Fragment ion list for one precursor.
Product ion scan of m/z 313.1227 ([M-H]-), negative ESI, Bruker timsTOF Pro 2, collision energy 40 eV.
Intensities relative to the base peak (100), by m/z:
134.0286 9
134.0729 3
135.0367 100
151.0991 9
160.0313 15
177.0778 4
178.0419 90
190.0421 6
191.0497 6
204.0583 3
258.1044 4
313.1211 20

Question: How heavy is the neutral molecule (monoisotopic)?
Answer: 314.1291
Question: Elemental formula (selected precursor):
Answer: C15H14FN6O-
Question: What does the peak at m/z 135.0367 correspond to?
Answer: C7H4FN2-
Question: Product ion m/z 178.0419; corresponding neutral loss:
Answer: C7H9N3
Question: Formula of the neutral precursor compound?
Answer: C15H15FN6O
Question: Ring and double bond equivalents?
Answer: 11
Question: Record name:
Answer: 6-fluoro-4-[2-(1H-1,2,4-triazol-3-yl)piperidine-1-carbonyl]-1H-1,3-benzodiazole
Question: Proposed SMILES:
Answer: c12cc(F)cc(C(=O)N3CCCCC3c3nc[nH]n3)c1nc[nH]2
